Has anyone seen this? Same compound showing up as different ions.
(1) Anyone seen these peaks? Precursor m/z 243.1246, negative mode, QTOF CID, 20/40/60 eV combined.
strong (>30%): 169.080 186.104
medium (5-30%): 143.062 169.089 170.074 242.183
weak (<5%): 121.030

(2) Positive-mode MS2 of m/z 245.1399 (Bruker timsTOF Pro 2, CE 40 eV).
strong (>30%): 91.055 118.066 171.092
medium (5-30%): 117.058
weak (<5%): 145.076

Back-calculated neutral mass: 244.1319 from 243.1246 as [M-H]-, 244.1326 from 245.1399 as [M+H]+.
Q: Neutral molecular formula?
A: C13H16N4O
Q: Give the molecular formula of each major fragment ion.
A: from the [M+H]+ precursor, 171.092 C11H11N2+
Q: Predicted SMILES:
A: O=C(NC)NC(C)c1nc(-c2ccccc2)c[nH]1
